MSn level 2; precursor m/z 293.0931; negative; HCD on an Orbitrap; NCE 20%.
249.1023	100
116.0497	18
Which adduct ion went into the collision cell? [M-H]-
What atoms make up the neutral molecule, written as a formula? C17H14N2O3
Any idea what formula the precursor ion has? C17H13N2O3-
Assigned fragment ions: 249.1023 C16H13N2O-
Proposed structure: c12ccccc1cc(C(=O)NC(C(=O)O)c1ccccc1)[nH]2
